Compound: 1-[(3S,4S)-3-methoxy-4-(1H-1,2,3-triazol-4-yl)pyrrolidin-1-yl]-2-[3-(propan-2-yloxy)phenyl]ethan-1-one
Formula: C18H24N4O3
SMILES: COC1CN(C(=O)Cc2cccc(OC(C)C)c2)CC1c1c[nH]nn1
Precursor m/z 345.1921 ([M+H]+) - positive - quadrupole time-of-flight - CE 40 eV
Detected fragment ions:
ms2 = [(80.0501, 246, "C5H6N+"), (92.0496, 138, "C6H6N+"), (107.0496, 999, "C7H7O+"), (109.0772, 152), (112.0769, 144, "C6H10NO+"), (137.0830, 687, "C6H9N4+"), (149.0971, 495, "C10H13O+"), (169.1091, 604, "C7H13N4O+")]
Ion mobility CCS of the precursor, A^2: 189.7
